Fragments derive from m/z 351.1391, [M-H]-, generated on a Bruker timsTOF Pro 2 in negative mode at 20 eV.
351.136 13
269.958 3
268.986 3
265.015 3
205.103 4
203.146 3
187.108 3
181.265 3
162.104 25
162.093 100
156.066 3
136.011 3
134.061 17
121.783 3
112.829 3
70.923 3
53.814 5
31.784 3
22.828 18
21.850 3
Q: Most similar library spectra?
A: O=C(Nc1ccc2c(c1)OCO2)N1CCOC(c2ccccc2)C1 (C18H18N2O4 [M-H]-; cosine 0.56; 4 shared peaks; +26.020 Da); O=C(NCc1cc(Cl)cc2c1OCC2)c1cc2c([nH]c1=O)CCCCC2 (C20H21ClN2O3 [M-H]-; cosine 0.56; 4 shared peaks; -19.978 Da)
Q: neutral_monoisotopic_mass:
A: 352.1457
Q: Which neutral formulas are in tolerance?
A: C25H20O2 (+0.1 ppm), C17H24N2O4S (+2.0 ppm), C12H24F4N2O3S (+5.7 ppm), C18H25FN2S2 (+5.8 ppm); 69 CHNOPSFCl formulas within 10 ppm
Q: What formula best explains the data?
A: C17H24N2O4S
Q: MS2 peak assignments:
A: 162.093 C10H12NO-; 134.061 C8H8NO-
Q: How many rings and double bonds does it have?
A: 7
Q: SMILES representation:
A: Cc1cccc2c1OCCC2NC(=O)NC1CCC(C)S(=O)(=O)C1
Q: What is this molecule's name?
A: 3-(6-methyl-1,1-dioxo-1lambda6-thian-3-yl)-1-[(4R)-8-methyl-3,4-dihydro-2H-1-benzopyran-4-yl]urea
